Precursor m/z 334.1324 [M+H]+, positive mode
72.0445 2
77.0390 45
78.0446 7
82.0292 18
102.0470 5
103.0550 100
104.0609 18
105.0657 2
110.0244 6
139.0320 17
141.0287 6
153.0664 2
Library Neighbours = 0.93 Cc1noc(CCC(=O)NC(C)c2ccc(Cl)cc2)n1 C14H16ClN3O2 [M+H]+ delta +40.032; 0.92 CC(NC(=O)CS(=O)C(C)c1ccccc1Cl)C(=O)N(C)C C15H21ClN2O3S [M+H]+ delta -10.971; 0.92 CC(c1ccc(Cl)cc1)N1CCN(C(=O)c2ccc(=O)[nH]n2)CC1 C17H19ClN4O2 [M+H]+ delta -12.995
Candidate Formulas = C17H20ClN3O2 (+2.2 ppm), C9H17FN9O2P (+7.3 ppm), C15H19ClF3N3 (+9.5 ppm); 59 CHNOPSFCl formulas within 10 ppm
Formula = C17H20ClN3O2
Diagnostic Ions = 77.0390 = phenyl
Rdbe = 9
Smiles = Cc1cc(C(=O)N2CCN(C(C)c3cccc(Cl)c3)CC2)on1
Name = 1-[1-(3-chlorophenyl)ethyl]-4-(3-methyl-1,2-oxazole-5-carbonyl)piperazine
Instrument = Bruker timsTOF Pro 2
Collision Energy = 60 eV
Ccs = 185.5
